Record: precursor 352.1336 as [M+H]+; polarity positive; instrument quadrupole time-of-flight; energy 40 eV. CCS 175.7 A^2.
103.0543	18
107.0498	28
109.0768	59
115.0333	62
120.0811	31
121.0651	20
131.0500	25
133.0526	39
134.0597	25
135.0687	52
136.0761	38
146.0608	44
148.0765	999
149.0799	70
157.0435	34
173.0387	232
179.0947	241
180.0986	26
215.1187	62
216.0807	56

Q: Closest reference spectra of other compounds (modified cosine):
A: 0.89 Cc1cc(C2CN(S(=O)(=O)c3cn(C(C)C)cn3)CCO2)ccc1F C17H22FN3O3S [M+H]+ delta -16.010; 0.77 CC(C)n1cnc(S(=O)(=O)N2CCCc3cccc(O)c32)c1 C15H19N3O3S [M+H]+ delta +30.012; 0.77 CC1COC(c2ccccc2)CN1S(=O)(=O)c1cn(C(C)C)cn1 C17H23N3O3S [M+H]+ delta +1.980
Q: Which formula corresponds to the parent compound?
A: C16H21N3O4S
Q: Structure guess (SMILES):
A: c1(C)nc(S(=O)(=O)N2CCOC(c3cccc(O)c3)C2)cn1CC
